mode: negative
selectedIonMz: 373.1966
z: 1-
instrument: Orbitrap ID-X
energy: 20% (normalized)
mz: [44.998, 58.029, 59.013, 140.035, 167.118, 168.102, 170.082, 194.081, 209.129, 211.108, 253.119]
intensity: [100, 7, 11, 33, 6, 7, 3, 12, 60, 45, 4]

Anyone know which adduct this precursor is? [M+HCOO]-. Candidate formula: C16H28N2O5. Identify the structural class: Amino acids, peptides, and analogues. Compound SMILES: CCCC(NC(=O)OC(C)(C)C)C(OC(C)=O)C(=O)NC1CC1.
